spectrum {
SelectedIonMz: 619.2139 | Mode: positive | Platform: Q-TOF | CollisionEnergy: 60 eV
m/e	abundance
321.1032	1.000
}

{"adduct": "[2M+Na]+", "neutral_mass": "298.1129", "formula": "C14H16F2N2O3"}
